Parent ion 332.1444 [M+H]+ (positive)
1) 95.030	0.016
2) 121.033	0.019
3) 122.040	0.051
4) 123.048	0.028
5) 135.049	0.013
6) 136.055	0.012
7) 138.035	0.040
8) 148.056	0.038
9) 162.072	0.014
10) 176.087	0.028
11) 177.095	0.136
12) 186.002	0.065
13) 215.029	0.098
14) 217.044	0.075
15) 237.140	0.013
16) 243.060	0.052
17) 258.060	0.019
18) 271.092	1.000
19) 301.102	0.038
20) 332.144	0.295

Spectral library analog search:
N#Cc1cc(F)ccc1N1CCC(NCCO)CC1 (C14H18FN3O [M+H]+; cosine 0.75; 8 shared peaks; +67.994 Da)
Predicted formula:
C14H22FN3O3S
Record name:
3-fluoro-4-{4-[(2-hydroxyethyl)amino]piperidin-1-yl}-N-methylbenzene-1-sulfonamide
Which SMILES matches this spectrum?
S(=O)(=O)(NC)c1ccc(N2CCC(NCCO)CC2)c(F)c1
Which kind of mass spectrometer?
Bruker timsTOF Pro 2
Which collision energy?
20/40/60 eV combined
Collision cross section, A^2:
182.0
